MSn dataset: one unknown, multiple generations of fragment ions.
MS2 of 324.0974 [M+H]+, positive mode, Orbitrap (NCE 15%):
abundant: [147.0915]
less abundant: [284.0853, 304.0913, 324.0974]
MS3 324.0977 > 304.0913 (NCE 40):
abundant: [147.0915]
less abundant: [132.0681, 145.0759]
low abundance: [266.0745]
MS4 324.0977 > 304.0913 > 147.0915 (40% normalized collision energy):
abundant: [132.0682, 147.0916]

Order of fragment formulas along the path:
C15H16F2N3OS+ -(FH)-> C15H15FN3OS+ -(C6H4FNOS)-> C9H11N2+
Question: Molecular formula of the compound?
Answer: C15H15F2N3OS
Question: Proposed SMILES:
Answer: Cc1ccnc(C(NC(=O)c2ccsc2C(F)F)C2CC2)n1
